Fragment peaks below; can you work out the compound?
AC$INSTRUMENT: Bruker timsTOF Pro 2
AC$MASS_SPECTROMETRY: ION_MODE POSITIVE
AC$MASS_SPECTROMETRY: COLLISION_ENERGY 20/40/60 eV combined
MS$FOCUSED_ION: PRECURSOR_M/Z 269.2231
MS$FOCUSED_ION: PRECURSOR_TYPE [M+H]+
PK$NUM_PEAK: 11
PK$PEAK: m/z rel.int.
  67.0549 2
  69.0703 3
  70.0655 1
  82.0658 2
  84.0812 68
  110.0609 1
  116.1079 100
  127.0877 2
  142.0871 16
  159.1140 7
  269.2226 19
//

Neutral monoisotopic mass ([M+H]+): 269.2231 - 1.0073 = 268.2158 Da
How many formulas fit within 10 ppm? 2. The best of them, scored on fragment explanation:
C15H28N2O2 +2.8 ppm, 100%
C8H25FN8O +8.5 ppm, 58%
Anyone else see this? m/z 159.1140 fits C7H15N2O2+ from C15H28N2O2 but nothing from C8H25FN8O.
On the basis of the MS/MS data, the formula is C15H28N2O2 (+2.8 ppm; 3 rings and double bonds).
Identify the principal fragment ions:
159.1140 C7H15N2O2+, loss of C8H14
142.0871 C7H12NO2+, loss of C8H17N
116.1079 C6H14NO+, loss of C9H15NO
84.0812 C5H10N+, loss of C10H19NO2; tetrahydropyridinium (piperidine type)
Substructure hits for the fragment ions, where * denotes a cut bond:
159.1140 *NC(=O)N1CCC(OC)CC1
142.0871 *C(=O)N1CCC(OC)CC1
116.1079 *N1CCC(OC)CC1
84.0812 *C1CCN(*)CC1
The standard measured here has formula C15H28N2O2 and structure COC1CCN(C(=O)NC2CCCCCCC2)CC1.
